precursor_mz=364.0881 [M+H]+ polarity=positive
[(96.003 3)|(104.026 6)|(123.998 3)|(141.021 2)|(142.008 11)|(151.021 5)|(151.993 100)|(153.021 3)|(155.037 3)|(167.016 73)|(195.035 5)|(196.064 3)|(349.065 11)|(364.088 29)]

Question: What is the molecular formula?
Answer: C17H18ClN3O2S
Question: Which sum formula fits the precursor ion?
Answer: C17H19ClN3O2S+
Question: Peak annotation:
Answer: 349.065 C16H16ClN3O2S+, 196.064 C9H11ClN3+, 167.016 C8H7O2S+, 151.021 C8H7OS+, 96.003 C5H4S+
Question: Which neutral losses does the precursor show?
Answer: CH3 (a methyl radical) to 349.065
Question: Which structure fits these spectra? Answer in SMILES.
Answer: c1(N2CCN(C(=O)c3cccc([S+](C)[O-])c3)CC2)ccc(Cl)cn1
Question: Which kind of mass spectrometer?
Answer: Orbitrap ID-X
Question: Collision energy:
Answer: merged NCE 20/30/60
